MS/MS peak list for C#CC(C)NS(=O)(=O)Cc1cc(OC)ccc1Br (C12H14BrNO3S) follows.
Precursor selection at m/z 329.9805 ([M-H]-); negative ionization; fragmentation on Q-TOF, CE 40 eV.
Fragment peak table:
63.9635 9 O2S-
77.9785 75 CH2O2S-
78.9196 100 Br-
104.9887 54 C2H3NO2S-
198.9760 44 C8H8BrO-
262.9357 3
262.9427 3
303.9654 6 C10H11BrNO3S-
Ion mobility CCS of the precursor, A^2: 160.9
